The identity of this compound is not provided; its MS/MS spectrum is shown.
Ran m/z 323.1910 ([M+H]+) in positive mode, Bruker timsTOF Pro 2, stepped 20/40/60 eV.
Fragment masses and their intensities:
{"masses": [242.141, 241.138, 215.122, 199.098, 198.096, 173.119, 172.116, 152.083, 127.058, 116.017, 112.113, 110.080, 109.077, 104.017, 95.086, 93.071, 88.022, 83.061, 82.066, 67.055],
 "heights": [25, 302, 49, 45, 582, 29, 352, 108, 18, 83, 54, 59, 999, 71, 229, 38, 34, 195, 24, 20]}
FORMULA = C16H26N4OS
SMILES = CC(NC(=O)N1CCSC2(CCCCC2)C1)c1cnn(C)c1
NAME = N-[1-(1-methyl-1H-pyrazol-4-yl)ethyl]-1-thia-4-azaspiro[5.5]undecane-4-carboxamide
